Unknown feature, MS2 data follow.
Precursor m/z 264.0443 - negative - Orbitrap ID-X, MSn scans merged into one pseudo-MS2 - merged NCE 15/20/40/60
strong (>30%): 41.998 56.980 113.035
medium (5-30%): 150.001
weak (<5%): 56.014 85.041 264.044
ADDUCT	[M-H]-
NEUTRAL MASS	265.0521
PRECURSOR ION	C11H10N3O3S-
FRAGMENTS	150.001 C7H4NOS-, 113.035 C4H5N2O2-, 41.998 CNO-
DIAGNOSTIC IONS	41.998 = cyanate
FORMULA	C11H11N3O3S
RDBE	8
GROUPS	amide, furan, thiazole
SMILES	CNC(=O)CNC(=O)c1cnc(-c2ccco2)s1
